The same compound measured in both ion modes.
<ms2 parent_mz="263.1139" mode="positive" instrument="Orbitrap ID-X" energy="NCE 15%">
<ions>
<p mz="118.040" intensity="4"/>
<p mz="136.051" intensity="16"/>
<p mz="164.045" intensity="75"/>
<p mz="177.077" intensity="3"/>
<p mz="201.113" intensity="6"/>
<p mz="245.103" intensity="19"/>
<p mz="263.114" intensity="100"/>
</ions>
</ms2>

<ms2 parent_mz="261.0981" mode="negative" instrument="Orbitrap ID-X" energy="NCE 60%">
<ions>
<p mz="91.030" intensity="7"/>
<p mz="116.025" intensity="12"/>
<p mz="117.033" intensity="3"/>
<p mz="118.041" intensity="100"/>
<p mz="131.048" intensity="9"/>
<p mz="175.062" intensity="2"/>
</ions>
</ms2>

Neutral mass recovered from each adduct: 262.1066 from 263.1139 as [M+H]+; 262.1054 from 261.0981 as [M-H]-.
FORMULA	C12H14N4O3
FRAGMENTS	from the [M+H]+ precursor, 245.103 C12H13N4O2+, 201.113 C11H13N4+, 177.077 C8H9N4O+, 118.040 C6H4N3+
SMILES	CN(CCCC(=O)O)C(=O)c1ncnc2[nH]ccc12
